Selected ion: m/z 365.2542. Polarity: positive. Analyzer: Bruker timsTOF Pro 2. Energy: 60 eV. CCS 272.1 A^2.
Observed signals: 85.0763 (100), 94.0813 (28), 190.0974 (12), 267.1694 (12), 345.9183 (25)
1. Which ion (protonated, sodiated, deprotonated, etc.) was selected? [M+H]+
2. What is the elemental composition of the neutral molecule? C19H32N4O3
3. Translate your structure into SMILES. Cc1cc(CN2CCN(C(=O)NCC3CCOC3C(C)(C)C)CC2)on1
